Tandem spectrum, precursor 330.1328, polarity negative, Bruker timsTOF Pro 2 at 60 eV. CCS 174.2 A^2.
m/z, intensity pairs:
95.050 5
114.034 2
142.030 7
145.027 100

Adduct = [M-H]-
Candidate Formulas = C8H23Cl2N9O (-0.6 ppm), C16H20F3NO3 (+1.7 ppm), C10H23ClFN5O4 (-6.6 ppm), C11H27ClN3O4P (-8.1 ppm); 49 CHNOPSFCl formulas within 10 ppm
Formula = C16H20F3NO3
Rdbe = 6
Smiles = C(O)C(NC(=O)C1(O)CCCCC1)c1ccccc1C(F)(F)F
